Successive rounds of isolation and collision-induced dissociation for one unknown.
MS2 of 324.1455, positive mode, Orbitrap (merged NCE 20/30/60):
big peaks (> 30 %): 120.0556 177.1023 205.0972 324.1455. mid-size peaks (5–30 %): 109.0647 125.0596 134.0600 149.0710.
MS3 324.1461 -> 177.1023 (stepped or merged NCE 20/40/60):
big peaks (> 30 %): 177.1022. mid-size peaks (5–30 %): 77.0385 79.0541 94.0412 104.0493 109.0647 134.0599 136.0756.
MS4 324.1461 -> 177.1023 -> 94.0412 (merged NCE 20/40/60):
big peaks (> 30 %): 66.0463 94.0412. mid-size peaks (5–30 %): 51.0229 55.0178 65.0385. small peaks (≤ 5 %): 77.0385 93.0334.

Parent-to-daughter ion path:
C17H18N5O2+ -(C7H5N3O)-> C10H13N2O+ -(C4H7N2)-> C6H6O+
adduct: [M+H]+
formula: C17H17N5O2
smiles: COc1cccc(C=NNC(=O)C(C)n2nnc3ccccc32)c1
